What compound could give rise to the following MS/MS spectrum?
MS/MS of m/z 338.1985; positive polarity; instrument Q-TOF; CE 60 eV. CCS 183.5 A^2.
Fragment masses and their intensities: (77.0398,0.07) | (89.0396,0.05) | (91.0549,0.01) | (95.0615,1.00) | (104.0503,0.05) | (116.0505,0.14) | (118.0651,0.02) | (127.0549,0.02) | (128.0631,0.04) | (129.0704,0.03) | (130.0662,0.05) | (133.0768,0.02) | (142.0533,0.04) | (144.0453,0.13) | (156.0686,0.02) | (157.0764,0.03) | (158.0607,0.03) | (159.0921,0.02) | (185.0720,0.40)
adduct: [M+H]+
precursor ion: C19H24N5O+
fragments: 185.0720 C11H9N2O+; 157.0764 C10H9N2+; 142.0533 C9H6N2+; 95.0615 C5H7N2+; 77.0398 C6H5+
formula: C19H23N5O
name: 3-methyl-N-[(1-methyl-1H-pyrazol-4-yl)methyl]-1-phenyl-N-(propan-2-yl)-1H-pyrazole-4-carboxamide
smiles: Cc1nn(-c2ccccc2)cc1C(=O)N(Cc1cnn(C)c1)C(C)C
